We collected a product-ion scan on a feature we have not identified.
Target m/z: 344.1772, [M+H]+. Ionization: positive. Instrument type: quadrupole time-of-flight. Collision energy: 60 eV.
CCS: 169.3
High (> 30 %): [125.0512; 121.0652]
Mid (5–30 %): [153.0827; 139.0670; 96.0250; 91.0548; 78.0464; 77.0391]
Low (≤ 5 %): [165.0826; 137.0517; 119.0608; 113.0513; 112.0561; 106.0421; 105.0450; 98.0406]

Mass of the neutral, [M+H]+ basis: 344.1772 - 1.0073 = 343.1699 Da
Searched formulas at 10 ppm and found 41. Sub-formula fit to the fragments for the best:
C19H22FN3O2 +0.9 ppm, 99%
C16H23F2N3O3 -2.4 ppm, 99%
C12H19F2N9O +5.4 ppm, 99%
Coverage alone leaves C19H22FN3O2 and C16H23F2N3O3 tied. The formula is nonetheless C19H22FN3O2 (+0.9 ppm, RDBE 10).
Fragments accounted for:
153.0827 C8H10FN2+, loss of C11H13NO2
139.0670 C7H8FN2+, loss of C12H15NO2
125.0512 C6H6FN2+, loss of C13H17NO2
121.0652 C8H9O+, loss of C11H14FN3O; methoxybenzyl
96.0250 C5H3FN+, loss of C14H20N2O2
91.0548 C7H7+, loss of C12H16FN3O2; benzyl/tropylium
77.0391 C6H5+, loss of C13H18FN3O2; phenyl
Fragmentation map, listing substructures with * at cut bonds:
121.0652 *Cc1ccc(OC)cc1
96.0250 *c1ncccc1F
91.0548 *Cc1ccc(*)cc1
77.0391 *c1ccc(*)cc1
Answer: C19H22FN3O2, COc1ccc(CC(=O)N2CCCN(c3ncccc3F)CC2)cc1
